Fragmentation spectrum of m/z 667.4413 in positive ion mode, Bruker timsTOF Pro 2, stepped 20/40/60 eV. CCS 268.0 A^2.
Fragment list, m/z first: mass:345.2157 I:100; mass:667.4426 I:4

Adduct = [2M+Na]+
Formula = C18H30N2O3
Fragments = 345.2157 C18H30N2NaO3+
